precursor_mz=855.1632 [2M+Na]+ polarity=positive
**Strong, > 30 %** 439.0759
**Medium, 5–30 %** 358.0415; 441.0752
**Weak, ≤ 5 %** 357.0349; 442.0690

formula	C20H20N2O4S2
rdbe	12
instrument	Bruker timsTOF Pro 2
collision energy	40 eV
ccs	269.0
